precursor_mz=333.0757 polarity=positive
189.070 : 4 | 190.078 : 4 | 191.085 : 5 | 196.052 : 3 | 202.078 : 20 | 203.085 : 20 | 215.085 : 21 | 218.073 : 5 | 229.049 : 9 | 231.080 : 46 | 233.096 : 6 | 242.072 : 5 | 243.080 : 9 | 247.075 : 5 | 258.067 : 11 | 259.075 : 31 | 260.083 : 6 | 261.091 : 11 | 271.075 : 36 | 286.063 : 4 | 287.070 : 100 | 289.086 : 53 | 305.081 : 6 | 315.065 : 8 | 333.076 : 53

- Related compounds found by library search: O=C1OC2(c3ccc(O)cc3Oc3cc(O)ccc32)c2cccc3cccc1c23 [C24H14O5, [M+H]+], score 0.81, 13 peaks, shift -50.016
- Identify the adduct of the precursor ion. [M+H]+
- Formula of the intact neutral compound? C20H12O5
- Peak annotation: 289.086 C19H13O3+, 287.070 C19H11O3+, 271.075 C19H11O2+, 261.091 C18H13O2+, 259.075 C18H11O2+, 258.067 C18H10O2+, 243.080 C18H11O+, 229.049 C13H9O4+
- So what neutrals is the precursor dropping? CO2 (carbon dioxide) to 289.086; CH2O2 (formic acid (or H2O + CO)) to 287.070
- Candidate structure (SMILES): O=C1OC2(c3ccc(O)cc3Oc3cc(O)ccc32)c2ccccc21
- Known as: fluorescein
- Which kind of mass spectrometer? Orbitrap ID-X
- Energy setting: NCE 60%
